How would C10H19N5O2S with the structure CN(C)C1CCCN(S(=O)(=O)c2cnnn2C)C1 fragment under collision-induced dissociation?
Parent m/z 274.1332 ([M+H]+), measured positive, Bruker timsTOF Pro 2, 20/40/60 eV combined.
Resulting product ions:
{82.0410, 13%}
{82.0665, 2%}
{84.0819, 58%}
{98.0975, 47%}
{125.1080, 4%}
{127.1239, 31%}
{129.1392, 57%}
{175.0908, 100%}
{193.1012, 4%}
{274.1341, 4%}
CCS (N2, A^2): 158.4
